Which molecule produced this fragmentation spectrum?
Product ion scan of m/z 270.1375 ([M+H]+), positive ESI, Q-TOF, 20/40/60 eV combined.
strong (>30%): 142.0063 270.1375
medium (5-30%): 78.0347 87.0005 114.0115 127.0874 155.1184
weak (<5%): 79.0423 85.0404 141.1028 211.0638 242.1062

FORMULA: C13H20ClN3O
SMILES: CCCN(C(=O)c1cc(Cl)cn1C)C1CCNC1
